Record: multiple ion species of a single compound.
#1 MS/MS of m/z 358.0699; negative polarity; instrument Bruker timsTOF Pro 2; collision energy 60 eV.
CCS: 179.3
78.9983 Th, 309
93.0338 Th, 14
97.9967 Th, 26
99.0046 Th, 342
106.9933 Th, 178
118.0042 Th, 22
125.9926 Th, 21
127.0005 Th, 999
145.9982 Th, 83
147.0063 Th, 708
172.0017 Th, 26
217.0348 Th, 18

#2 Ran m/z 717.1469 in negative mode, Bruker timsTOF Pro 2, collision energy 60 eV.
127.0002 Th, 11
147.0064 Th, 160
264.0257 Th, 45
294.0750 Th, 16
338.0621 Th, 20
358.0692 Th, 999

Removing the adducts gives 359.0772 from 358.0699 as [M-H]-; 359.0771 from 717.1469 as [2M-H]-.
What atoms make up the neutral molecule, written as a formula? C19H12F3NO3
What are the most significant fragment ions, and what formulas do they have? from the [M-H]- precursor, 147.0063 C6H2F3O-, 145.9982 C6HF3O-, 127.0005 C6HF2O-, 99.0046 C5HF2-
SMILES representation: O=C(Nc1ccccc1Oc1ccccc1)c1cc(F)c(F)c(O)c1F
Name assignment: 2,4,5-trifluoro-3-hydroxy-N-(2-phenoxyphenyl)benzamide
